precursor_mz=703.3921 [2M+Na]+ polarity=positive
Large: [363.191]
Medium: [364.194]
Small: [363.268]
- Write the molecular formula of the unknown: C18H24N6O
- Which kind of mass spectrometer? Bruker timsTOF Pro 2
- Which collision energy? 40 eV
- Collision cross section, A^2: 275.9
